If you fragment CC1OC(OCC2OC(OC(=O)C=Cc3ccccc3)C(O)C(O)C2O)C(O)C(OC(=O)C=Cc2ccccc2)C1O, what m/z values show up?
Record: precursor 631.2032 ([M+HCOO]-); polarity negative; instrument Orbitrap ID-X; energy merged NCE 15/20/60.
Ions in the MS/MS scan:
strong (> 30 %):
147.045
medium (5–30 %):
189.055
weak (≤ 5 %):
161.061	163.061	205.071	585.200
